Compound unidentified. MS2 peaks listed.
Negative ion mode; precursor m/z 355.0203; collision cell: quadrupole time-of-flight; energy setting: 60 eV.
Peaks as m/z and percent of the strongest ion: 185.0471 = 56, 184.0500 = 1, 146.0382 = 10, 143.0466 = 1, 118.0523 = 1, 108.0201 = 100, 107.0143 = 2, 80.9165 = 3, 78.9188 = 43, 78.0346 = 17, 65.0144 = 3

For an [M-H]- ion, the uncharged species has mass 355.0203 + 1.0073 = 356.0276 Da.
The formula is C16H13BrN4O (+0.9 ppm, RDBE 12).
Formulas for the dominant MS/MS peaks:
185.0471 C9H5N4O-, loss of C7H7Br
108.0201 C4H2N3O-, loss of C12H10BrN
78.9188 Br-, loss of C16H12N4O; bromide
78.0346 C5H4N-, loss of C11H8BrN3O
65.0144 C3HN2-, loss of C13H11BrN2O
ID: O=C(Nc1ccnn1Cc1cccc(Br)c1)c1cccnc1  FORMULA: C16H13BrN4O
